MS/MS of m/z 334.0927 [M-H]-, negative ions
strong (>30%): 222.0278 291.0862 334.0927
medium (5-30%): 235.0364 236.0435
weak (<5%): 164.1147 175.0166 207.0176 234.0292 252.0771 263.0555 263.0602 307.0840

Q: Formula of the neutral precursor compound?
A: C15H12F3N5O
Q: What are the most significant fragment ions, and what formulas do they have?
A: 291.0862 C14H10F3N4-, 236.0435 C11H5F3N3-, 222.0278 C10H3F3N3-
Q: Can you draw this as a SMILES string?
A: N#Cc1cnc2c(F)c(F)c(F)cc2c1N1CCNC(C(N)=O)C1
Q: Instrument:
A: Bruker timsTOF Pro 2
Q: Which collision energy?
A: 20 eV
Q: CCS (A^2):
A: 164.7
